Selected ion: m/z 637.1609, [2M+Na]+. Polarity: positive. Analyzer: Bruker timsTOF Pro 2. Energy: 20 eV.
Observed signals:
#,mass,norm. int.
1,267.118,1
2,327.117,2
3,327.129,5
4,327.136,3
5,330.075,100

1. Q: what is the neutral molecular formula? C15H14FNO5
